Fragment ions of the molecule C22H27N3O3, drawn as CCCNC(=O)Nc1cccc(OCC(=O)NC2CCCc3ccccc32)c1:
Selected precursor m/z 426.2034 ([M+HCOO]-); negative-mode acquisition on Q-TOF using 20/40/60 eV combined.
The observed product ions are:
m/z 107.062|35 (C6H7N2-);108.046|51 (C6H6NO-);134.025|5 (C7H4NO2-);148.041|2 (C8H6NO2-);165.067|7 (C8H9N2O2-);237.140|19 (C16H17N2-);295.146|51 (C18H19N2O2-);321.126|12 (C19H17N2O3-);380.199|100 (C22H26N3O3-)
CCS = 198.4
